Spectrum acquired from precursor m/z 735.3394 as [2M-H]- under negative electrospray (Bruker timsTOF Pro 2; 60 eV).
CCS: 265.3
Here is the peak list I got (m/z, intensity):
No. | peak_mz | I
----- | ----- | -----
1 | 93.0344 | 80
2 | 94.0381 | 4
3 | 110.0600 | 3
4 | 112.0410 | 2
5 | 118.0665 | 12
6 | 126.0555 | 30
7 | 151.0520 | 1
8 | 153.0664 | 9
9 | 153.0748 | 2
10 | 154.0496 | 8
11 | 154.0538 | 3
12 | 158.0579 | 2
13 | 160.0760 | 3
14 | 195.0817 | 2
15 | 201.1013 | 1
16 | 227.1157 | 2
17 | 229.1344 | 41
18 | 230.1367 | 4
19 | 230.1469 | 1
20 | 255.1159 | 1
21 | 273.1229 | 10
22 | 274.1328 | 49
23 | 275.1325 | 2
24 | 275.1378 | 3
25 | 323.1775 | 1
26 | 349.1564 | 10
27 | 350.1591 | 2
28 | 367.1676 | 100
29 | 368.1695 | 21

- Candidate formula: C21H24N2O4
- Precursor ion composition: C42H47N4O8-
- SMILES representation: O=C(CN1CCCC1C(=O)O)NCc1ccc(COc2ccccc2)cc1
